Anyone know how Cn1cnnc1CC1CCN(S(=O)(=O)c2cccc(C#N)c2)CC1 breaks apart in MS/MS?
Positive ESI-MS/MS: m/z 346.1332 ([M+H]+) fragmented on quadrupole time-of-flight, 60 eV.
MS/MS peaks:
151.099  9%
145.059  36%
144.057  33%
138.103  32%
136.088  75%
134.072  42%
124.088  100%
123.079  39%
122.071  10%
110.073  43%
108.056  20%
98.072  38%
97.064  98%
96.057  6%
91.056  7%
84.056  22%
82.066  33%
80.050  8%
77.039  19%
76.019  14%
